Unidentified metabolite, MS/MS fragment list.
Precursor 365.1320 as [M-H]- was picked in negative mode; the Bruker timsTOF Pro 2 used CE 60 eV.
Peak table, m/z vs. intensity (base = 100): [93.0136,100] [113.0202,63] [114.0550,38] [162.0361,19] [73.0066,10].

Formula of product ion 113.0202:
C6H3F2-
Which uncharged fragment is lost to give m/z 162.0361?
C9H14FNO3
Candidate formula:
C18H20F2N2O4
Count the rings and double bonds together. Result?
9
What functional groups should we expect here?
carboxylic acid; amide; benzene ring; piperidine; aryl fluoride
Proposed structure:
O=C(NCC1(C(=O)O)CC1)C1CCN(C(=O)c2ccc(F)cc2F)CC1
